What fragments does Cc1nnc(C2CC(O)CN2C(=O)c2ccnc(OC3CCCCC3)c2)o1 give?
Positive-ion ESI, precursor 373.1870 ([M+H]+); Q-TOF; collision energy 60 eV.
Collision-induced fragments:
189.0665/38 <C10H9N2O2+>;171.0560/18 <C10H7N2O+>;161.0714/6 <C9H9N2O+>;143.0611/9 <C9H7N2+>;122.0242/100 <C6H4NO2+>;116.0499/6 <C8H6N+>;94.0291/75 <C5H4NO+>;66.0340/14 <C4H4N+>
Ion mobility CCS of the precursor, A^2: 190.7
